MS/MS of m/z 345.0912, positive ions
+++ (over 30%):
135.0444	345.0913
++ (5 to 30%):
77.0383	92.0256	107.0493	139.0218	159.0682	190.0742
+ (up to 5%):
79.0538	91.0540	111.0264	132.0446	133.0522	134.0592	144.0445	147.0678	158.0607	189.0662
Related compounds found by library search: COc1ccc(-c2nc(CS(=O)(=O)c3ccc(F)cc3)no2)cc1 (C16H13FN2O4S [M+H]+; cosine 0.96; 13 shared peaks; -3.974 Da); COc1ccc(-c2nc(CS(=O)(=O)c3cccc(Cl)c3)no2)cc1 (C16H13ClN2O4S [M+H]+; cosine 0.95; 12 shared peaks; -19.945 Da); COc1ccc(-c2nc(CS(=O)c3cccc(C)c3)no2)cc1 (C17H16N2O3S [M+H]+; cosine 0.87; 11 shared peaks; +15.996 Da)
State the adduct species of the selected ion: [M+H]+
Possible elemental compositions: C17H16N2O4S (+2.5 ppm), C13H20F3O3PS (+4.8 ppm), C15H15F3N2O2S (+9.6 ppm); 103 CHNOPSFCl formulas within 10 ppm
What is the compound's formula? C17H16N2O4S
Fragmentation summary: 190.0742 C10H10N2O2+, 107.0493 C7H7O+, 77.0383 C6H5+
Which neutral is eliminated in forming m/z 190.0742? C7H7O2S
Please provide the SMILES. COc1ccc(-c2nc(CS(=O)(=O)c3cccc(C)c3)no2)cc1
MS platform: Bruker timsTOF Pro 2
Collision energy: stepped 20/40/60 eV
CCS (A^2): 181.1
